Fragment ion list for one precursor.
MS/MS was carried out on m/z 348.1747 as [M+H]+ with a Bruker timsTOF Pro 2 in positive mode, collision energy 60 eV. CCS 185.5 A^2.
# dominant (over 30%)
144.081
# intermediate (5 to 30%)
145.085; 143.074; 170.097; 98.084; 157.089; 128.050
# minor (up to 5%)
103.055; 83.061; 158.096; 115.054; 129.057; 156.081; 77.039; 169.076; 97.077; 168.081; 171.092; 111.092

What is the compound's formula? C18H25N3O2S. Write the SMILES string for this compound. c1(C)cc(CN2CCN(CCS(C)(=O)=O)CC2)c2ccccc2n1.
